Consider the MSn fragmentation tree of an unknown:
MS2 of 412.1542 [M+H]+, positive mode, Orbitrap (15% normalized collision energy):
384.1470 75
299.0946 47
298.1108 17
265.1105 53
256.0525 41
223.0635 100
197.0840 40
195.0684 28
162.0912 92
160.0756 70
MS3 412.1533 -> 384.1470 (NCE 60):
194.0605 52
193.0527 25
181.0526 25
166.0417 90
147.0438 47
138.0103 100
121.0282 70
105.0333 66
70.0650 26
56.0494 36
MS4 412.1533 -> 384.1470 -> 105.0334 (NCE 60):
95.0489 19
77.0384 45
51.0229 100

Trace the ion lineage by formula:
C21H23ClN5O2+ -(N2)-> C21H23ClN3O2+
{"formula": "C21H22ClN5O2", "smiles": "CCC(C(=O)N1CCN(c2cccc(Cl)c2)CC1)n1nnc2ccccc2c1=O"}
